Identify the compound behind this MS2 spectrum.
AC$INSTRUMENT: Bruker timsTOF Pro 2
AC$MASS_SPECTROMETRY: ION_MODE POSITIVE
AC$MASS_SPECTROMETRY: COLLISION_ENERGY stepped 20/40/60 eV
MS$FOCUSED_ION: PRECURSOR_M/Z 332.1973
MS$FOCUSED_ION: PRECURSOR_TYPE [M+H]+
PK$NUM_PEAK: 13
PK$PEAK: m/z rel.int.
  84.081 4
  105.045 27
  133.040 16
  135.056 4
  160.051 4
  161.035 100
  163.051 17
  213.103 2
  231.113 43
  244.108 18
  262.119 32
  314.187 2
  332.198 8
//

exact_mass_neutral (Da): 331.1896
Write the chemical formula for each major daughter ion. 262.119 C13H16N3O3+; 231.113 C13H15N2O2+; 161.035 C8H5N2O2+
Note: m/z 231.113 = C13H15N2O2+
What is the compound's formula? C18H25N3O3
Structural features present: amide, alcohol, benzene ring, imidazole
Deduced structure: CC(C)(C)Cn1c(=O)[nH]c2cccc(C(=O)NCC3CC(O)C3)c21
